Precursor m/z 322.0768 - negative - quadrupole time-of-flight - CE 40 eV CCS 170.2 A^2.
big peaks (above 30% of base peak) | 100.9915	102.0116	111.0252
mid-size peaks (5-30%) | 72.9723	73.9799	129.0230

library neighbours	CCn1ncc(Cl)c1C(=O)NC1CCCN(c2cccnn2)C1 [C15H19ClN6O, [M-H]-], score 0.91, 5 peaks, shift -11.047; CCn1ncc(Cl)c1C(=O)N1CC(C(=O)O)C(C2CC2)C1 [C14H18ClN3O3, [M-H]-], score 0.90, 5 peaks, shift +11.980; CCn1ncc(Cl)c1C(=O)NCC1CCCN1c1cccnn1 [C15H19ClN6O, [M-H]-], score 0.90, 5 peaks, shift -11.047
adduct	[M-H]-
neutral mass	323.0837
formula	C15H15ClFN3O2
fragments	129.0230 C5H6ClN2-; 111.0252 C6H4FO-; 100.9915 C3H2ClN2-
rdbe	9
smiles	CCn1ncc(Cl)c1C(=O)NC1CCOc2ccc(F)cc21
